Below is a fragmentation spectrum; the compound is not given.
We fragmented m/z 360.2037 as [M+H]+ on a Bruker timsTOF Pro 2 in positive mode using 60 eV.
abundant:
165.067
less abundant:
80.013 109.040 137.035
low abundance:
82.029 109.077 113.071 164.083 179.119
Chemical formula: C18H25N5O3. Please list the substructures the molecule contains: amide, pyrazole. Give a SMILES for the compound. CCc1nnc(CC2CCC(NC(=O)c3nn4c(c3C)OCCC4)C2)o1.
